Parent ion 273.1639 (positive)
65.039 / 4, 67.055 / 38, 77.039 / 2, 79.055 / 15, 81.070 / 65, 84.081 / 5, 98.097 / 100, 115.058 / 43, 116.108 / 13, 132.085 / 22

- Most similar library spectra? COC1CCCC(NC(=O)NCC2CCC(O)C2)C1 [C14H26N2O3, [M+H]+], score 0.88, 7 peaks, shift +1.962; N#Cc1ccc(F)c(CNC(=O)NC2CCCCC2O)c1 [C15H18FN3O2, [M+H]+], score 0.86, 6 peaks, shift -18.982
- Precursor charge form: [M+H]+
- Mass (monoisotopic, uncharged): 272.1558
- Formula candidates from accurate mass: C13H24N2O2S (+2.8 ppm), C18H21FO (-3.7 ppm), C10H23ClF2N4 (-4.8 ppm), C15H22F2O2 (-7.9 ppm), C14H25O3P (+9.2 ppm); 11 CHNOPSFCl formulas within 10 ppm
- Top-ranked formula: C13H24N2O2S
- Fragment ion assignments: 115.058 C6H11S+; 98.097 C6H12N+; 81.070 C6H9+
- Please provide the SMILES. CSC1CCC(NC(=O)NC2CCCCC2O)C1
- Which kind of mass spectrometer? Bruker timsTOF Pro 2
- Energy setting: 40 eV
- Collision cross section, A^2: 167.7
